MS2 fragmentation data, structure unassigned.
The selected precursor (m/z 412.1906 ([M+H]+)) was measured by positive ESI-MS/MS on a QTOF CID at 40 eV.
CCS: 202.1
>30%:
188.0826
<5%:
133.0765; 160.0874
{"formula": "C22H26ClN5O", "smiles": "Cc1cc(C)n2nc(C)c(C(=O)NCC3CCN(c4cc(Cl)ccc4C)C3)c2n1"}
